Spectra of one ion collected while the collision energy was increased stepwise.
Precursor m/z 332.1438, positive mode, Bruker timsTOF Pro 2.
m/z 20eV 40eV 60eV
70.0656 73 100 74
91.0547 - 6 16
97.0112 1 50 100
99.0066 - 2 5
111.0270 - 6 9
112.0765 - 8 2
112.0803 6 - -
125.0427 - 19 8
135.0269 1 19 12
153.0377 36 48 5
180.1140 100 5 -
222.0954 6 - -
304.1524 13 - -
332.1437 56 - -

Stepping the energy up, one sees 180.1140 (C9H14N3O+) lose its lead to 97.0112 (C5H5S+).
adduct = [M+H]+
formula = C17H21N3O2S
smiles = O=C(CCCc1cccs1)N1CCCC1c1noc(C2CC2)n1
